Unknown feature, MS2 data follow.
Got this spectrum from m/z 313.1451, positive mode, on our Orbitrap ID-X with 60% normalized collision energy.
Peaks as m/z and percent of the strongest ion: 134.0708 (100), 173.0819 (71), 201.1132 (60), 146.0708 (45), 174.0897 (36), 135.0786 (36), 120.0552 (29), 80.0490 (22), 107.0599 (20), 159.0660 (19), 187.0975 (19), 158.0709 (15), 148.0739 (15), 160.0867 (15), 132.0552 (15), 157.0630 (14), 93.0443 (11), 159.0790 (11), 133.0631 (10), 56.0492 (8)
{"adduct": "[M+H]+", "neutral_mass": "312.1386", "precursor_ion": "C17H18FN4O+", "formula": "C17H17FN4O", "smiles": "Fc1ccc(OCCNc2nccn3nc(C4CC4)cc23)cc1"}
